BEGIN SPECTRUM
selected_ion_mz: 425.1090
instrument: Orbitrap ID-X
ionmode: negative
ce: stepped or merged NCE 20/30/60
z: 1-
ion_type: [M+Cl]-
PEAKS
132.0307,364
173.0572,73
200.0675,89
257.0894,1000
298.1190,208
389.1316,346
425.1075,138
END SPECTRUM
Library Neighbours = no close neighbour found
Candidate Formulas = C20H26ClF3S (0.0 ppm), C15H18N8O5 (-1.1 ppm), C13H31N2O5PS2 (-4.1 ppm), C23H19FN2O3 (+4.2 ppm); 66 CHNOPSFCl formulas within 5 ppm
Formula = C15H18N8O5
Fragments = 389.1316 C15H17N8O5-
Neutral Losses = ClH (hydrogen chloride) to 389.1316
Class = Purine nucleosides
Smiles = c1(C(=O)NC)cnn(-c2nc(N)c3ncn(C4OC(CO)C(O)C4O)c3n2)c1
Name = Regadenoson
